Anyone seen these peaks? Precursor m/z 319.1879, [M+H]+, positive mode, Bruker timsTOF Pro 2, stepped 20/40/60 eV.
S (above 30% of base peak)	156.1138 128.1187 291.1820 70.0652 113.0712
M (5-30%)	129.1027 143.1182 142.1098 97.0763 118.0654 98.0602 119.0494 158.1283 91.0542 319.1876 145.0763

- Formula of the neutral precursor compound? C15H22N6O2
- What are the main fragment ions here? 143.1182 C7H15N2O+, 142.1098 C5H12N5+, 129.1027 C6H13N2O+, 113.0712 C5H9N2O+, 98.0602 C5H8NO+, 97.0763 C5H9N2+, 91.0542 C7H7+, 70.0652 C4H8N+
- Proper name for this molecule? N-[2-hydroxy-3-(methylamino)propyl]-N-methyl-2-[5-(4-methylphenyl)-2H-1,2,3,4-tetrazol-2-yl]acetamide
- Propose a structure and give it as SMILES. CNCC(O)CN(C)C(=O)Cn1nnc(-c2ccc(C)cc2)n1
